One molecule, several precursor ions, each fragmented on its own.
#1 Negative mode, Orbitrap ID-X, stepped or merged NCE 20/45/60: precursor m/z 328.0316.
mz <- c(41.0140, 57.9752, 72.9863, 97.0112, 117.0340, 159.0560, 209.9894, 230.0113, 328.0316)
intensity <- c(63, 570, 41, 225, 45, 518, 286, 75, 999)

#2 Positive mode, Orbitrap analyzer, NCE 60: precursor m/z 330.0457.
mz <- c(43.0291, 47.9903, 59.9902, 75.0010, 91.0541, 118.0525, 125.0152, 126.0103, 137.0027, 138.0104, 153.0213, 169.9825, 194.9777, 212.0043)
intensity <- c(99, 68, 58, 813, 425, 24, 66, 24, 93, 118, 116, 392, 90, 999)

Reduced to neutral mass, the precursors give 329.0389 from 328.0316 as [M-H]-, 329.0384 from 330.0457 as [M+H]+.
{"formula": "C16H12ClN3OS", "fragments": "from the [M-H]- precursor, 209.9894 C8H5ClN3S-; 117.0340 C8H5O-", "smiles": "O=C(Cc1ccccc1)Nc1nnc(-c2ccccc2Cl)s1"}
